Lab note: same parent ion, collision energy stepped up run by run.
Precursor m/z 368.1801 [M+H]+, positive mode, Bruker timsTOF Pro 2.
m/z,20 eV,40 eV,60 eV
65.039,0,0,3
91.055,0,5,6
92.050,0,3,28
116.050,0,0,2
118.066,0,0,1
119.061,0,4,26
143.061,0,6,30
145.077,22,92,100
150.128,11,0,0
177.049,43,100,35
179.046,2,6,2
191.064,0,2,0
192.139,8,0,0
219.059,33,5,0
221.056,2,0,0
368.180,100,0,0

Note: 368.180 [C21H26N3OS+] is the top peak at low CE, replaced by 145.077 [C9H9N2+] once the energy is high.
Fragments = 219.059 C11H11N2OS+, 177.049 C9H9N2S+, 150.128 C10H16N+, 145.077 C9H9N2+, 143.061 C9H7N2+, 119.061 C7H7N2+, 92.050 C6H6N+
Formula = C21H25N3OS
Name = 2-{[1-(1H-1,3-benzodiazol-2-yl)ethyl]sulfanyl}-N-(4-phenylbutan-2-yl)acetamide
Smiles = CC(CCc1ccccc1)NC(=O)CSC(C)c1nc2ccccc2[nH]1
